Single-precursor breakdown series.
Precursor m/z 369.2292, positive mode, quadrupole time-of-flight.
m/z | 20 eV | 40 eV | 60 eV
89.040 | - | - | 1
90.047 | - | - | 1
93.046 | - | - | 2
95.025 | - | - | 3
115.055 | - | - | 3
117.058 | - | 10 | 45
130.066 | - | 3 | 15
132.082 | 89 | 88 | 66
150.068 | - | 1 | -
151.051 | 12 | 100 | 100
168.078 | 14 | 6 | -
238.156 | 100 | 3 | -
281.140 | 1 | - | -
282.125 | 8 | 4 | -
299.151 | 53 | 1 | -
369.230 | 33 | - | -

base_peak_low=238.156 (C12H20N3O2+); base_peak_high=151.051 (C7H7N2O2+)
What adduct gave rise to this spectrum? [M+H]+
Which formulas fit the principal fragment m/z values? 299.151 C16H19N4O2+, 238.156 C12H20N3O2+, 168.078 C7H10N3O2+, 151.051 C7H7N2O2+, 132.082 C9H10N+, 130.066 C9H8N+, 117.058 C8H7N+
Elemental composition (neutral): C21H28N4O2
SMILES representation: C(C)C(CC)N(C(=O)c1cc2n(n1)CCCO2)C1CCCc2cccnc21
Which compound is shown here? N-(pentan-3-yl)-N-(5,6,7,8-tetrahydroquinolin-8-yl)-5H,6H,7H-pyrazolo[3,2-b][1,3]oxazine-2-carboxamide
